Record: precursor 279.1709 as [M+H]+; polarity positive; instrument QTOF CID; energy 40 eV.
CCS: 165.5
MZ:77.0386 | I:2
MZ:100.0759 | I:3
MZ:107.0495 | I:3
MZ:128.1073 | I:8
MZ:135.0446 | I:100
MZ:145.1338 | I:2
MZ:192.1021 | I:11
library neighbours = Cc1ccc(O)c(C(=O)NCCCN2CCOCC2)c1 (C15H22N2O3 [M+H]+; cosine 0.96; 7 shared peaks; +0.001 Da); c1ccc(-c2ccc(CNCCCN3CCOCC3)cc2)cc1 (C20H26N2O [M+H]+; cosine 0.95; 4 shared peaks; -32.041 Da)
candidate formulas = C12H23FN2O4 (-2.0 ppm), C15H22N2O3 (+2.1 ppm), C9H23N6O2P (+5.8 ppm), C8H19FN8O2 (+7.6 ppm), C15H22F4 (-7.7 ppm); 12 CHNOPSFCl formulas within 10 ppm
formula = C15H22N2O3
fragments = 192.1021 C11H14NO2+, 135.0446 C8H7O2+, 128.1073 C7H14NO+, 107.0495 C7H7O+, 100.0759 C5H10NO+
diagnostic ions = 100.0759 = methylene-morpholinium
smiles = Cc1ccc(C(=O)NCCCN2CCOCC2)c(O)c1
name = 2-hydroxy-4-methyl-N-[3-(morpholin-4-yl)propyl]benzamide
